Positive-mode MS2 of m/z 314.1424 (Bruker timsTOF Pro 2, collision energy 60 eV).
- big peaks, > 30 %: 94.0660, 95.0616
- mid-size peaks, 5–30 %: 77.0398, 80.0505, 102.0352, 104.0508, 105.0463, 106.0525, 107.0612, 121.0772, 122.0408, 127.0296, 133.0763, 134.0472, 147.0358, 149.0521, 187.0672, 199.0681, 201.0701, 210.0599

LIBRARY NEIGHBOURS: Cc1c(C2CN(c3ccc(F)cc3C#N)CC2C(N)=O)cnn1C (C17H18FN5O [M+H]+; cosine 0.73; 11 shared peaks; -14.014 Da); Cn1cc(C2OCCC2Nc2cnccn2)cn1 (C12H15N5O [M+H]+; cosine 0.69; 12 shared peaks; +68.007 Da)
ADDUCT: [M+H]+
CANDIDATE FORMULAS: C16H16FN5O (+3.9 ppm), C11H23NO9 (-6.9 ppm), C19H15N5 (+7.6 ppm), C14H26Cl2FNO (-7.7 ppm); 33 CHNOPSFCl formulas within 10 ppm
FORMULA: C16H16FN5O
FRAGMENTS: 199.0681 C12H8FN2+, 149.0521 C8H6FN2+, 147.0358 C8H4FN2+, 133.0763 C8H9N2+, 122.0408 C7H5FN+
GROUPS: amide, aniline nitrogen, nitrile, benzene ring, pyrrolidine, pyrazole, aryl fluoride
SMILES: Cn1cc(C2CN(c3cccc(F)c3C#N)CC2C(N)=O)cn1
